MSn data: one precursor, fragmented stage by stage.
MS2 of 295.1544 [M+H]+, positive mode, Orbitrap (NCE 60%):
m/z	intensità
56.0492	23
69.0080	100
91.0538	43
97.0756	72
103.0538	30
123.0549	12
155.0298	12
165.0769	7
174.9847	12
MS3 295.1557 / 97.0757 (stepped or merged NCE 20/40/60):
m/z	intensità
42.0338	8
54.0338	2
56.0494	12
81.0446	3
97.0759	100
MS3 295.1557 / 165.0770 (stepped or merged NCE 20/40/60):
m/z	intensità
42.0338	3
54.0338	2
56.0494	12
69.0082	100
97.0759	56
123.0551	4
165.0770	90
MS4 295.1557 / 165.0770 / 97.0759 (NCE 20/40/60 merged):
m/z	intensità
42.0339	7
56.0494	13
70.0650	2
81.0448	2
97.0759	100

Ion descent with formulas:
C17H19N4O+, minus C12H10N2O gives C5H9N2+
C17H19N4O+, minus C10H10 gives C7H9N4O+, minus C2N2O gives C5H9N2+
Candidate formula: C17H18N4O. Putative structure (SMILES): Cc1cnn(C)c1-c1nc(C2(c3ccccc3)CCC2)no1.
